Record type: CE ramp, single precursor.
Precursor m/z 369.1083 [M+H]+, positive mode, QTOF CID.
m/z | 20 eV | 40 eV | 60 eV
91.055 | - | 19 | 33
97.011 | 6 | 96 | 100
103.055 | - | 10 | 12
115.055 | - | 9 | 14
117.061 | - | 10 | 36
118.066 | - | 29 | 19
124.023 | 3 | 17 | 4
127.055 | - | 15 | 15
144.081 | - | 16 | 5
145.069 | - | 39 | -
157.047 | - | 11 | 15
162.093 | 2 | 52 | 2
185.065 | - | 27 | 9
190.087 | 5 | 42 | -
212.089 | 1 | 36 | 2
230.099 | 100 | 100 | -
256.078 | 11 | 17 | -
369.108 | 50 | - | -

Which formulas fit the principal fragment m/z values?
256.078 C12H12F2NO3+, 212.089 C11H12F2NO+, 157.047 C8H7F2O+, 127.055 C7H8FO+
Molecular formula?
C17H18F2N2O3S
Suggested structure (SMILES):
O=C(NCc1ccsc1)N1CCOC(c2cccc(OC(F)F)c2)C1
Record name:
2-[3-(difluoromethoxy)phenyl]-N-[(thiophen-3-yl)methyl]morpholine-4-carboxamide
